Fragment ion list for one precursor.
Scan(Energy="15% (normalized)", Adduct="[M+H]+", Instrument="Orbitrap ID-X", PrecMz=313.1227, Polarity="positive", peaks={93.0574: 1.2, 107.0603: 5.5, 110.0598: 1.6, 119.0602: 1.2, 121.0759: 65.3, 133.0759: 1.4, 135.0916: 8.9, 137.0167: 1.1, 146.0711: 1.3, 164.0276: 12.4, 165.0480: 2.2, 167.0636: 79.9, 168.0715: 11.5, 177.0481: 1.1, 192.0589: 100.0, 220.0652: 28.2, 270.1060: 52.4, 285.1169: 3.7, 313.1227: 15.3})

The [M+H]+ assignment implies a neutral mass of 313.1227 - 1.0073 = 312.1154 Da.
Accurate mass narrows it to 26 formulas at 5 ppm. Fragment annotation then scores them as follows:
C14H18ClFN4O +0.3 ppm, 96%
C15H16N6S -0.9 ppm, 100%
C12H17FN6OS -4.6 ppm, 99%
C15H16N6S explains the most fragment signal, so it is taken as the formula (-0.9 ppm, 11 rings plus double bonds).
Interpreting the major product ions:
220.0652 C9H10N5S+, loss of C6H7N
168.0715 C8H12N2S+, loss of C7H5N4
167.0636 C8H11N2S+, loss of C7H6N4
135.0916 C8H11N2+, loss of C7H6N4S
121.0759 C7H9N2+, loss of C8H8N4S
Substructure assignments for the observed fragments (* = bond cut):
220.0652 *NCCSc1nnnn1-c1ccccc1
168.0715 *SCCNCc1ccccn1
167.0636 *SCCNCc1ccccn1
135.0916 *CCNCc1ccccn1
Final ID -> c1ccc(-n2nnnc2SCCNCc2ccccn2)cc1 | C15H16N6S
